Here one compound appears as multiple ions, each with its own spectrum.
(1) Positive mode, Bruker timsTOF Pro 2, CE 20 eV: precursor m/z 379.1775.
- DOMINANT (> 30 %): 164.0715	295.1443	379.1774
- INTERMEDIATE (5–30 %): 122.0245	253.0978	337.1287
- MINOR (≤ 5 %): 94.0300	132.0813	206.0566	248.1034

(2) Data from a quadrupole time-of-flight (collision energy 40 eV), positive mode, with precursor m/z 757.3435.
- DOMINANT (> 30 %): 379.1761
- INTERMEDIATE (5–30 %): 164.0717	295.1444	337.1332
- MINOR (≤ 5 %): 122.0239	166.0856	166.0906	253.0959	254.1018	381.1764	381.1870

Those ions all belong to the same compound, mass 378.1702 from 379.1775 as [M+H]+; 378.1681 from 757.3435 as [2M+H]+.
{"formula": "C21H22N4O3", "fragments": "from the [M+H]+ precursor, 337.1287 C18H17N4O3+, 295.1443 C18H19N2O2+, 253.0978 C15H13N2O2+, 164.0715 C9H10NO2+, 122.0245 C6H4NO2+", "smiles": "Cc1nnc(C2Cc3ccccc3CN2C(=O)c2cncc(OC(C)C)c2)o1"}
